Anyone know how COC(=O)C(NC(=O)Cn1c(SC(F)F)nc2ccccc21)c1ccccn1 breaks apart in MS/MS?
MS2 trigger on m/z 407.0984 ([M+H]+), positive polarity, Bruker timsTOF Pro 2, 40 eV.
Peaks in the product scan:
strong (above 30% of base peak): 263.0932 [C15H11N4O+] 163.0333 235.0984 148.0641 131.0612 241.0249 [C10H7F2N2OS+] 175.0510 | medium (5-30%): 207.0775 [C10H11N2O3+]
